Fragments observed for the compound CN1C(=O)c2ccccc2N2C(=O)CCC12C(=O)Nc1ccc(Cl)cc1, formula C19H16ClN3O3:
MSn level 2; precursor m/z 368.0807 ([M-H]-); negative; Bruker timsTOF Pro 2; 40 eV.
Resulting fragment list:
30-100%: 126.0121 [C6H5ClN-], 198.0439 | 5-30%: 158.0615 [C10H8NO-], 174.0677 [C9H8N3O-], 183.0563 [C11H7N2O-], 184.0405 [C11H6NO2-], 185.0727 [C11H9N2O-], 213.0674 [C12H9N2O2-] | 0-5%: 102.0345 [C7H4N-], 159.0557 [C9H7N2O-], 340.0876 [C18H15ClN3O2-]
